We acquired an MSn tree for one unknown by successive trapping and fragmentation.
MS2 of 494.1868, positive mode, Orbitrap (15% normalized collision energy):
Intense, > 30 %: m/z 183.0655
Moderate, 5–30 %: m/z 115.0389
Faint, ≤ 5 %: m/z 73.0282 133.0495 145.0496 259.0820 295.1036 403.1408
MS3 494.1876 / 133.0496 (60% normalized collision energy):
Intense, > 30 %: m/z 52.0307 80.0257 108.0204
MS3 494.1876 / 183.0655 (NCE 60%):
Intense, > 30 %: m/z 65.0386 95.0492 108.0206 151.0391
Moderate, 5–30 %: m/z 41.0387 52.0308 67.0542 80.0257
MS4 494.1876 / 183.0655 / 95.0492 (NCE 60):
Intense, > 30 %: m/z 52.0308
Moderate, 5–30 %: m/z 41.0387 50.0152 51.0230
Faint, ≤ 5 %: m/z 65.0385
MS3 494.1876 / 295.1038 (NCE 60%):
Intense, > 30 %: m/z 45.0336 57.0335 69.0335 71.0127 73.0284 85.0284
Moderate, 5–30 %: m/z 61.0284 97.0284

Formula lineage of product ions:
C20H32NO13+, minus C15H23NO9 gives C5H9O4+
C20H32NO13+, minus C11H21NO9 gives C9H11O4+, minus C3H4O3 gives C6H7O+
C20H32NO13+, minus C9H13NO4 gives C11H19O9+
Question: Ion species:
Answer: [M+NH4]+
Question: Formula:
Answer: C20H28O13
Question: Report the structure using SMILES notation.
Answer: COC(=O)c1ccc(OC)cc1OC1OC(COC2OCC(O)C(O)C2O)C(O)C(O)C1O
Question: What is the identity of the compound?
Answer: Primeverin
